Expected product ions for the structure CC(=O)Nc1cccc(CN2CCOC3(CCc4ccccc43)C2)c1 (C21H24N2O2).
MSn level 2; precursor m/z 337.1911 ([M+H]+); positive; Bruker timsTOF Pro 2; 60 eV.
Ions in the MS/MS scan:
77.039(17)[C6H5+]  79.055(18)[C6H7+]  106.066(100)[C7H8N+]  107.050(6)[C7H7O+]
128.062(9)[C10H8+]  129.070(6)[C10H9+]  148.076(14)[C9H10NO+]  158.097(5)[C11H12N+]
